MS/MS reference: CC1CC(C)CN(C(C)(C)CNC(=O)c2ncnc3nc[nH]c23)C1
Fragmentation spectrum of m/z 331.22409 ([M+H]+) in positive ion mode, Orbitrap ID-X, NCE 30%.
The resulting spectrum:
strong (>30%): 114.12768 218.10379
medium (5-30%): 154.15906 200.09316 331.22426
weak (<5%): 55.05427 168.17479 173.08231
